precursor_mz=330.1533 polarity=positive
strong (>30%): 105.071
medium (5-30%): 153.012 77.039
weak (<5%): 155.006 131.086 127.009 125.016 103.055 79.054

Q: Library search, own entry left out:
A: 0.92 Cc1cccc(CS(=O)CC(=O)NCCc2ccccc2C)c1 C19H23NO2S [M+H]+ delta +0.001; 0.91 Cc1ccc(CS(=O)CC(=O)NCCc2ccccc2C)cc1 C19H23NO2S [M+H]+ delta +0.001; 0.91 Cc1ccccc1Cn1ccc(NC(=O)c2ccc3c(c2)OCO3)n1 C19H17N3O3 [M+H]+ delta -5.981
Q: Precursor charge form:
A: [M+H]+
Q: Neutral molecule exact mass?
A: 329.1449
Q: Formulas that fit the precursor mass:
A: C19H23NO2S (+3.3 ppm), C11H19N7O5 (+3.8 ppm), C10H23N3O9 (+7.9 ppm); 41 CHNOPSFCl formulas within 10 ppm
Q: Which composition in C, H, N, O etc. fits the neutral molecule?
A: C19H23NO2S
Q: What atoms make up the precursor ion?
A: C19H24NO2S+
Q: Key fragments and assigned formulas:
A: 105.071 C8H9+, 103.055 C8H7+, 79.054 C6H7+, 77.039 C6H5+
Q: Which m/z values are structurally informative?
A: 77.039 = phenyl
Q: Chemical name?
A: N-[2-(2-methylphenyl)ethyl]-2-[(2-methylphenyl)methanesulfinyl]acetamide
Q: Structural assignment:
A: Cc1ccccc1CCNC(=O)CS(=O)Cc1ccccc1C
Q: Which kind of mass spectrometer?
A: Bruker timsTOF Pro 2
Q: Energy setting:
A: 40 eV
Q: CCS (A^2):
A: 174.3
